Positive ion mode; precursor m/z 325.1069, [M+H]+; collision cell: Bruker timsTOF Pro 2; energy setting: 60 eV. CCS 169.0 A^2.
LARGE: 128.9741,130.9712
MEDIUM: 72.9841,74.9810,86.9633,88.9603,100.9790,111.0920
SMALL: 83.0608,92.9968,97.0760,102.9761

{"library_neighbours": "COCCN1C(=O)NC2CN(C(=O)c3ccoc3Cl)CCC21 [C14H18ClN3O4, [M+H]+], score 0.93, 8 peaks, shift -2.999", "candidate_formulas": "C14H17ClN4O3 (+2.2 ppm), C14H16F4O4 (+3.6 ppm), C7H19F3N6OS2 (-5.4 ppm); 71 CHNOPSFCl formulas within 10 ppm", "formula": "C14H17ClN4O3", "fragments": "128.9741 C5H2ClO2+; 111.0920 C6H11N2+; 72.9841 C3H2Cl+", "smiles": "CN(Cc1noc(C)n1)C1CCN(C(=O)c2ccoc2Cl)C1"}
